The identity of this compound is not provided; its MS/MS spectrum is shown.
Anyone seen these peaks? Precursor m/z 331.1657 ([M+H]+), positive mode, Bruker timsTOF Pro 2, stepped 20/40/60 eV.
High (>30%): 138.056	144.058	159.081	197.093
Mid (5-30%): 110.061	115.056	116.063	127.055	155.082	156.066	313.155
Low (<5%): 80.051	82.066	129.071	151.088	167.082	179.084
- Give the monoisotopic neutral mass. 330.1580
- Precursor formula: C18H23N2O4+
- Dominant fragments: 159.081 C11H11O+; 144.058 C10H8O+; 138.056 C7H8NO2+
- m/z 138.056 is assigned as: C7H8NO2+
- What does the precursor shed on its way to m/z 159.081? C7H12N2O3
- what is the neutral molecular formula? C18H22N2O4
- What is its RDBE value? 9
- Which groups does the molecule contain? amide, alcohol, methoxy, benzene ring, pyrrolidine
- Compound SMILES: C1C(O)CN(C(=O)c2coc(CCC)n2)C1c1cccc(OC)c1
